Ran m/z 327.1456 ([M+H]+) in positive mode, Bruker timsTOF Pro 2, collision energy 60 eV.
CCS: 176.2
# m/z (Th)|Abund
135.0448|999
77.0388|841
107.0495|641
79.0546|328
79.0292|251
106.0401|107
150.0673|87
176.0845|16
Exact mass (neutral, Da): 326.1379. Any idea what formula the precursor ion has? C17H19N4O3+. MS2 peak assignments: 135.0448 C8H7O2+; 107.0495 C7H7O+; 79.0546 C6H7+; 79.0292 C4H3N2+; 77.0388 C6H5+. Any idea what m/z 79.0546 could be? C6H7+. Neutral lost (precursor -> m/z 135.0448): C9H12N4O. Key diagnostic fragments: 77.0388 = phenyl. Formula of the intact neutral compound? C17H18N4O3. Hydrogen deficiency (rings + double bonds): 11. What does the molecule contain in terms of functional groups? amide; phenol; benzene ring; piperazine. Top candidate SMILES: Cc1ccc(C(=O)N2CCN(C(=O)c3cnccn3)CC2)c(O)c1.
